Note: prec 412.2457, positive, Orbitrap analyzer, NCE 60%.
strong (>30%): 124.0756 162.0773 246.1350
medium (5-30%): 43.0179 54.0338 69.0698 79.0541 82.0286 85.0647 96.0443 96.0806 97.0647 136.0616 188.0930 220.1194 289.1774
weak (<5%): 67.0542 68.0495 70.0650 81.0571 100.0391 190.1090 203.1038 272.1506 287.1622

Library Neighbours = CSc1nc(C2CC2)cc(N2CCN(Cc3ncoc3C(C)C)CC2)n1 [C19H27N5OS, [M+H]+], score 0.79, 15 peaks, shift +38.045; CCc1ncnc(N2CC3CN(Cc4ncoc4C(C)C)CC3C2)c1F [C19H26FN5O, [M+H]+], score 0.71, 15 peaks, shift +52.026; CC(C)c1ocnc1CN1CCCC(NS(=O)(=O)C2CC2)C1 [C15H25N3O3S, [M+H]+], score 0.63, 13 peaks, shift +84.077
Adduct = [M+H]+
Formula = C21H29N7O2
Fragments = 246.1350 C12H16N5O+; 162.0773 C7H8N5+; 124.0756 C7H10NO+; 82.0286 C4H4NO+; 43.0179 C2H3O+
Groups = tertiary amine; piperazine; imidazole; pyrimidine
Smiles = CC(C)c1ocnc1CN1CCN(c2ncnc3c2ncn3CC2CCCO2)CC1
Name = 9-[(oxolan-2-yl)methyl]-6-(4-{[5-(propan-2-yl)-1,3-oxazol-4-yl]methyl}piperazin-1-yl)-9H-purine
